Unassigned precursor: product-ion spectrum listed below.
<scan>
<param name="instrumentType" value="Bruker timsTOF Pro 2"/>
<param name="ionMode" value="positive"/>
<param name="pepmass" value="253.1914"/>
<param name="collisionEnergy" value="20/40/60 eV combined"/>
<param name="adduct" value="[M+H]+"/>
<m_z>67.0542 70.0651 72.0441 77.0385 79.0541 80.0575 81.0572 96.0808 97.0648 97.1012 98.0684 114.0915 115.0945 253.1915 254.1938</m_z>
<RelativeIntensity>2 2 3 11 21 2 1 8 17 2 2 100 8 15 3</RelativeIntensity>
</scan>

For [M+H]+ the neutral molecule weighs 253.1914 - 1.0073 = 252.1841.
Candidate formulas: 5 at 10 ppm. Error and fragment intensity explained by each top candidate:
C7H24N8S -1.3 ppm, 59%
C14H24N2O2 +1.4 ppm, 92%
C9H25ClN6 +4.8 ppm, 0%
C7H21FN8O +7.5 ppm, 60%
Top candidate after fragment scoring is C14H24N2O2 at +1.4 ppm with RDBE 4.
Assign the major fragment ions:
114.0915 C6H12NO+, loss of C8H13NO
97.0648 C6H9O+, loss of C8H16N2O
96.0808 C6H10N+, loss of C8H15NO2
79.0541 C6H7+, loss of C8H18N2O2
77.0385 C6H5+, loss of C8H20N2O2
Fragment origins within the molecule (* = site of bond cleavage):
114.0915 *NC1CC2CCC1O2
97.0648 *C1CC2CCC1O2
Everything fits 1-cycloheptyl-3-{7-oxabicyclo[2.2.1]heptan-2-yl}urea, C14H24N2O2, SMILES O=C(NC1CCCCCC1)NC1CC2CCC1O2.
